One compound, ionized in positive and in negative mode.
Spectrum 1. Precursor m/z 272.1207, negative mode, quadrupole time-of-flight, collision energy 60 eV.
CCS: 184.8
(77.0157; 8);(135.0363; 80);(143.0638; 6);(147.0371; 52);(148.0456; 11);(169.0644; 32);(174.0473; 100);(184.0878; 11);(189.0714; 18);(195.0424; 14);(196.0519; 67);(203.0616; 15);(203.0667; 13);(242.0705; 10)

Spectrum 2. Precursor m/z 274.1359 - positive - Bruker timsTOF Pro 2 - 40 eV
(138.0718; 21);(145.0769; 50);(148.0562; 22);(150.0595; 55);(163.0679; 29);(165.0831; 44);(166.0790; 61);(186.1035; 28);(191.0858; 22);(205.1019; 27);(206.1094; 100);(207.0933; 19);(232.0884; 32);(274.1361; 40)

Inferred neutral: 273.1280 from 272.1207 as [M-H]-; 273.1286 from 274.1359 as [M+H]+
Q: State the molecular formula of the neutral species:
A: C15H16FN3O
Q: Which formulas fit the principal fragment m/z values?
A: from the [M-H]- precursor, 196.0519 C11H6N3O-; 195.0424 C11H5N3O-; 184.0878 C11H10N3-
Q: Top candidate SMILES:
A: Cc1cc(C)n(-c2ccc(NC(=O)C3CC3)cc2F)n1
